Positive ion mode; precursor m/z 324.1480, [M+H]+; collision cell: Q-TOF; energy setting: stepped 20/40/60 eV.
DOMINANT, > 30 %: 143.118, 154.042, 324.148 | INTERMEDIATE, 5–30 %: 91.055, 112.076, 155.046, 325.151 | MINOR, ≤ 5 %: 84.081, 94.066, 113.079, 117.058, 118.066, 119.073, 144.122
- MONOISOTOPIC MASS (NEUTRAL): 323.1401
- Formula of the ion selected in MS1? C16H23ClN3O2+
- State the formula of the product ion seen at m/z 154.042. C8H9ClN+
- What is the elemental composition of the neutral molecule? C16H22ClN3O2
- Double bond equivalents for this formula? 7
- Can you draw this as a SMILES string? CNC(=O)C1CCN(C(=O)CNc2c(C)cccc2Cl)CC1
- Common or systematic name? 1-{2-[(2-chloro-6-methylphenyl)amino]acetyl}-N-methylpiperidine-4-carboxamide
